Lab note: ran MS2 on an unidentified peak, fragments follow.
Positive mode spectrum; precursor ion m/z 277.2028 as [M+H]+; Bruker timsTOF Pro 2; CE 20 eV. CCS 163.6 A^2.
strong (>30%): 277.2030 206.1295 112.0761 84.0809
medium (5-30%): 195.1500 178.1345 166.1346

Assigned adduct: [M+H]+. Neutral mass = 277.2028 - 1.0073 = 276.1955 Da.
Mass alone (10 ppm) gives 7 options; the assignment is C15H24N4O, error +1.9 ppm, RDBE 6.
Annotated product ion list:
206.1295 C11H16N3O+, loss of C4H9N
195.1500 C11H19N2O+, loss of C4H6N2
178.1345 C10H16N3+, loss of C5H9NO
166.1346 C9H16N3+, loss of C6H9NO
112.0761 C6H10NO+, loss of C9H15N3
84.0809 C5H10N+, loss of C10H15N3O
The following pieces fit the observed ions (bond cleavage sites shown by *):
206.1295 *CC(=O)N1CCCC1Cn1cc(C)cn1
195.1500 *CC1CCCN1C(=O)CN(C)C1CC1
166.1346 *N1CCCC1Cn1cc(C)cn1
112.0761 *C(=O)CN(C)C1CC1
So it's Cc1cnn(CC2CCCN2C(=O)CN(C)C2CC2)c1, which fits C15H24N4O.
